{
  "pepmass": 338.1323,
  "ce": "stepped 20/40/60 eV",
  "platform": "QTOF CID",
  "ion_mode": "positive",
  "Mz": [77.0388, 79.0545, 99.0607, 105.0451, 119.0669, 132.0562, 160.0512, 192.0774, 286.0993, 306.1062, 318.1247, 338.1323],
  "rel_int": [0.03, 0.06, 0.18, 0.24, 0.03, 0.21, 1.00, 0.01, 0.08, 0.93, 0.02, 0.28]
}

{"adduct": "[M+H]+", "formula": "C16H17F2N3O3", "neutral_losses": "CH4O (methanol) to 306.1062", "smiles": "FC1(F)CCC(C(=O)Nc2nc3c(C(=O)OC)cccc3[nH]2)CC1"}
